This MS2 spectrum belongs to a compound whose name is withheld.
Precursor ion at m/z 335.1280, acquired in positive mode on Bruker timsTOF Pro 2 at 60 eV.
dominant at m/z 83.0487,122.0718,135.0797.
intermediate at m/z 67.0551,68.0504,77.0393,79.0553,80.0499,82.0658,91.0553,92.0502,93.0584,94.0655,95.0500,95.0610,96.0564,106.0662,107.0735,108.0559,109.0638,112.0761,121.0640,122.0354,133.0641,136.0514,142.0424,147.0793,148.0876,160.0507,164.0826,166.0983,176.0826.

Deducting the [M+H]+ adduct from the precursor gives 335.1280 - 1.0073 = 334.1207 Da.
Of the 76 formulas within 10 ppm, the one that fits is C16H19ClN4O2 (+3.2 ppm, RDBE 9).
Interpretation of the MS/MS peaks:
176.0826 C9H10N3O+, loss of C7H10ClNO
164.0826 C8H10N3O+, loss of C8H10ClNO
148.0876 C8H10N3+, loss of C8H10ClNO2
142.0424 C7H9ClN+, loss of C9H11N3O2
122.0718 C6H8N3+, loss of C10H12ClNO2
107.0735 C7H9N+, loss of C9H11ClN3O2
92.0502 C6H6N+, loss of C10H14ClN3O2
83.0487 C5H7O+, loss of C11H13ClN4O
77.0393 C6H5+, loss of C10H15ClN4O2; phenyl
Identified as Cc1ccc(NC(=O)Cc2nnc(C3CCOCC3)[nH]2)cc1Cl (molecular formula C16H19ClN4O2).
